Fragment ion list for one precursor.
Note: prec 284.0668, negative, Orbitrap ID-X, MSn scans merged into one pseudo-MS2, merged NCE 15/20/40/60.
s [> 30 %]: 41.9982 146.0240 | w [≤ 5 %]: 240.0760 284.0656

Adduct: [M-H]-
Formula: C14H11N3O4
Class: Carboxylic acids and derivatives / Amino acids, peptides, and analogues
Smiles: O=C(O)C(Cc1cnc[nH]1)N1C(=O)c2ccccc2C1=O
Name: phathalic-anhydride L-histidine
